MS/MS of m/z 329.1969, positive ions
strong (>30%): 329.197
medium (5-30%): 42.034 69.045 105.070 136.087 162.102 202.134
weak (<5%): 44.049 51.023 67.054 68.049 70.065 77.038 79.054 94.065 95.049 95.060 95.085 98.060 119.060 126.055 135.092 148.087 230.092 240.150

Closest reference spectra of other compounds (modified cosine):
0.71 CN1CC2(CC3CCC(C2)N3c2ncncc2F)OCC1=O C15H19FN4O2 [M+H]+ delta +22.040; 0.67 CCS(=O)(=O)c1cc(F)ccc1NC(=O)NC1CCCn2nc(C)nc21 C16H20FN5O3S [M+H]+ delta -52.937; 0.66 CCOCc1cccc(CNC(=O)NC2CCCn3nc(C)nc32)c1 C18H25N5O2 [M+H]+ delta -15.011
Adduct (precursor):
[M+H]+
State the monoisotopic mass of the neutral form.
328.1899
What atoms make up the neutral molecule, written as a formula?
C18H24N4O2
Assign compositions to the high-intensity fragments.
202.134 C12H16N3+; 136.087 C7H10N3+; 105.070 C8H9+
Moieties:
lactam; piperidine; morpholine; pyrrolidine; pyrimidine
Q: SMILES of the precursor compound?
CN1CC2(CC3CCC(C2)N3c2ccnc(C3CC3)n2)OCC1=O
MS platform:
Orbitrap ID-X, MSn scans merged into one pseudo-MS2
CE:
NCE 20/40/60/75 merged
